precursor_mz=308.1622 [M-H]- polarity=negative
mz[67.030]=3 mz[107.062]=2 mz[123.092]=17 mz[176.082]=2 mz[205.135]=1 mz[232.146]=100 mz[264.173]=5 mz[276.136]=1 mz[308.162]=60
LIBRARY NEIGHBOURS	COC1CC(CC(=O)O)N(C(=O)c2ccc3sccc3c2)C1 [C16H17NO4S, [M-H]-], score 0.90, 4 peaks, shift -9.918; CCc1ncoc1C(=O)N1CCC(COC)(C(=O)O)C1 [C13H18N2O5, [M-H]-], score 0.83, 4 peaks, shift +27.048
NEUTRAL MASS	309.1689
FORMULA	C15H23N3O4
FRAGMENTS	264.173 C14H22N3O2-; 232.146 C13H18N3O-; 123.092 C7H11N2-; 67.030 C3H3N2-
NAME	2-[1-(1-tert-butyl-1H-pyrazole-4-carbonyl)-4-methoxypyrrolidin-2-yl]acetic acid
SMILES	n1(C(C)(C)C)cc(C(=O)N2CC(OC)CC2CC(=O)O)cn1
INSTRUMENT	Bruker timsTOF Pro 2
COLLISION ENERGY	stepped 20/40/60 eV
CCS	178.1
